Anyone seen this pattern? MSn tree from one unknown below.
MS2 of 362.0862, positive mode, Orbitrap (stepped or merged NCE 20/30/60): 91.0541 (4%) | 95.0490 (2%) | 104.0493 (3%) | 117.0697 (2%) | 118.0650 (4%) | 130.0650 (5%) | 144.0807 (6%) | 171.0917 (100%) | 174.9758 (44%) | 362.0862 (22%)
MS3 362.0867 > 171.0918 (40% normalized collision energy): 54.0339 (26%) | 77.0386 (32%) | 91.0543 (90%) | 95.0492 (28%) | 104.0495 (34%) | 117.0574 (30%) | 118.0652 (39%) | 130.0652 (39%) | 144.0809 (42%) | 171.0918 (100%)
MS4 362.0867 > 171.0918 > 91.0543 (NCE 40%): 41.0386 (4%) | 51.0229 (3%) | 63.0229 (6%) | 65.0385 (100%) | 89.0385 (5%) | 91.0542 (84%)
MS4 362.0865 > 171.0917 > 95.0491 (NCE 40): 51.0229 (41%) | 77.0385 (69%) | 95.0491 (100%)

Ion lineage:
C18H15ClF2N3O+ -(C7H4ClF2NO)-> C11H11N2+
Adduct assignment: [M+H]+
Which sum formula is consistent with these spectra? C18H14ClF2N3O
Proposed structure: N(CCc1ccn(-c2ccccc2)n1)C(=O)c1cc(F)c(F)cc1Cl
